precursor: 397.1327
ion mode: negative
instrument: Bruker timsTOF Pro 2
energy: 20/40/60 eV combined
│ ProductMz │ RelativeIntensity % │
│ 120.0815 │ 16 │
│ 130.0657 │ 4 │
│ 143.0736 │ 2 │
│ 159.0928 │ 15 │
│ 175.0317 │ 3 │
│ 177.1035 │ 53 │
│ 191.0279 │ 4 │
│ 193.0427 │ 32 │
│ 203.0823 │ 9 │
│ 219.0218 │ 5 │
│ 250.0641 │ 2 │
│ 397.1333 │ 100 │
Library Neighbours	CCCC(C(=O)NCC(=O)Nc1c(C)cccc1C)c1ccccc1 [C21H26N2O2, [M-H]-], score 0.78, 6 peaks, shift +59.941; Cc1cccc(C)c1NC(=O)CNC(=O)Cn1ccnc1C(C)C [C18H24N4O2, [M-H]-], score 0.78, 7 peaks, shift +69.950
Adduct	[M-H]-
Candidate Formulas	C22H23ClN2O3 (+0.6 ppm), C22H22O7 (+8.6 ppm), C16H22N4O8 (-9.5 ppm); 151 CHNOPSFCl formulas within 10 ppm
Formula	C22H23ClN2O3
Precursor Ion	C22H22ClN2O3-
Smiles	Cc1cccc(C)c1NC(=O)CNC(=O)C1CC12CCOc1ccc(Cl)cc12
